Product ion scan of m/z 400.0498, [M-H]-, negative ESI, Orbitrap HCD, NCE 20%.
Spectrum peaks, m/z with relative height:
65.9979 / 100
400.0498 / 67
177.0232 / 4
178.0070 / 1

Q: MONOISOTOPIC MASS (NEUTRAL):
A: 401.0583
Q: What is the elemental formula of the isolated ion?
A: C20H10N5O3S-
Q: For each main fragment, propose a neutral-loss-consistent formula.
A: 177.0232 C7H5N4S-
Q: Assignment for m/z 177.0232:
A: C7H5N4S-
Q: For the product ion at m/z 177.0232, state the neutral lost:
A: C13H5NO3
Q: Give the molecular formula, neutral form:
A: C20H11N5O3S
Q: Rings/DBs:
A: 18
Q: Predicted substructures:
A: thioether, benzene ring, pyridine
Q: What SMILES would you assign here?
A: S1C(c2ccncc2)=NN2C(=N)C(=Cc3coc4ccccc4c3=O)C(=O)N=C12
